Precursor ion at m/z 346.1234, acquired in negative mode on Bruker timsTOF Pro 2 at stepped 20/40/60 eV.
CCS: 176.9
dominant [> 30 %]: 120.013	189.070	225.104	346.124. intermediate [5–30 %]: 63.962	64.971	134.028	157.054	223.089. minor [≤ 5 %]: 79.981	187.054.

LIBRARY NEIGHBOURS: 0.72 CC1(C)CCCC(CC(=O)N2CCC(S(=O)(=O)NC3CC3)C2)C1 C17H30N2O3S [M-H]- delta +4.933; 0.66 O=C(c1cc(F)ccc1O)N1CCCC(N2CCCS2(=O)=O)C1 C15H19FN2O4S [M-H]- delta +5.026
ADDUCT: [M-H]-
CANDIDATE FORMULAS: C17H21N3O3S (+0.9 ppm), C9H25N5O5S2 (+2.8 ppm), C13H25F3NO2PS (+3.2 ppm), C18H14FN7 (+3.5 ppm), C14H23Cl2N5O (+7.8 ppm); 70 CHNOPSFCl formulas within 10 ppm
FORMULA: C17H21N3O3S
FRAGMENTS: 225.104 C14H13N2O-; 189.070 C7H13N2O2S-; 157.054 C10H7NO-; 134.028 C4H8NO2S-; 120.013 C3H6NO2S-; 64.971 HO2S-; 63.962 O2S-
SMILES: O=c1[nH]c2ccccc2cc1CN1CCC(S(=O)(=O)NC2CC2)C1
